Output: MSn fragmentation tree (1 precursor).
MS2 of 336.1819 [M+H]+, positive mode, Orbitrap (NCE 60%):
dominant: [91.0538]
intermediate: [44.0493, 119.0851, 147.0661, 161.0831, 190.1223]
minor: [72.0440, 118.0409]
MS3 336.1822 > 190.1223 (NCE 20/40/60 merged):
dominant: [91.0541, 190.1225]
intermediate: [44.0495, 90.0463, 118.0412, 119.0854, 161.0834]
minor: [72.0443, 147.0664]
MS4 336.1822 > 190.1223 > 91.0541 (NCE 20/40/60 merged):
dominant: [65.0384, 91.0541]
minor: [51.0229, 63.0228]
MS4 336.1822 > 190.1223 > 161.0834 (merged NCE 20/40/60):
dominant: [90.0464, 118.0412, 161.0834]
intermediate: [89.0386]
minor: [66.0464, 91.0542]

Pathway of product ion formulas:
C19H22N5O+ -(C7H6N4)-> C12H16NO+ -(C5H9NO)-> C7H7+
C19H22N5O+ -(C7H6N4)-> C12H16NO+ -(C2H5)-> C10H11NO+
{"formula": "C19H21N5O", "smiles": "CCC(C(=O)NCCn1ccc(-c2cnccn2)n1)c1ccccc1"}
